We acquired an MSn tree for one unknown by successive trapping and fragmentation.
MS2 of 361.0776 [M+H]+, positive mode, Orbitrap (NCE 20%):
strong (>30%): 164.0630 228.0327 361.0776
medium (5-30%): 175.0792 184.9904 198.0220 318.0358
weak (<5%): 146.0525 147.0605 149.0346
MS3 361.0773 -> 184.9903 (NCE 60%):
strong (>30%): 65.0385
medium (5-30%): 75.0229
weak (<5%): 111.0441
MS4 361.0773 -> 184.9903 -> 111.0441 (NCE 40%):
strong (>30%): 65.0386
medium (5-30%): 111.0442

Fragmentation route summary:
C13H15F2N4O4S+ -(C6H10F2N4)-> C7H5O4S+
formula: C13H14F2N4O4S
smiles: CN(Cc1ncnn1CC(F)F)S(=O)(=O)c1ccc(C(=O)O)cc1
name: 4-({[1-(2,2-difluoroethyl)-1H-1,2,4-triazol-5-yl]methyl}(methyl)sulfamoyl)benzoic acid
